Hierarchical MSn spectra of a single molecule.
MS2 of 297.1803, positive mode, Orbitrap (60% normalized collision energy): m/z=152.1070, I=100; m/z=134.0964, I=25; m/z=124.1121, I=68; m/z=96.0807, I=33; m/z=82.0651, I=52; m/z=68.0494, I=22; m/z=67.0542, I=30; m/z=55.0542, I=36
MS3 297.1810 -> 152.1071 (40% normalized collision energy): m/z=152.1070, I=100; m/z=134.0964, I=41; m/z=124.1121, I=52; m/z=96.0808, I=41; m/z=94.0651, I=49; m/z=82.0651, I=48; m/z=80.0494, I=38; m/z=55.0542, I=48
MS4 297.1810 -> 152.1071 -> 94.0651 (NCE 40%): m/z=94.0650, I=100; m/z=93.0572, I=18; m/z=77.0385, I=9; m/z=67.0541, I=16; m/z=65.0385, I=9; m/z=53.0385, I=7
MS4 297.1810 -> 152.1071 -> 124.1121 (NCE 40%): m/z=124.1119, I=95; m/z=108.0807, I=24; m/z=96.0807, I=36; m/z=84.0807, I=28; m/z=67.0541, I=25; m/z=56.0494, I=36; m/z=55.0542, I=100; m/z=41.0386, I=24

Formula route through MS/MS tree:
C15H25N2O4+ -(C6H11NO3)-> C9H14NO+ -(C3H6O)-> C6H8N+
C15H25N2O4+ -(C6H11NO3)-> C9H14NO+ -(CO)-> C8H14N+
{"adduct": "[M+H]+", "formula": "C15H24N2O4", "smiles": "COC(=O)C1CC(O)CN1C(=O)C1CCN(C2CC2)CC1"}
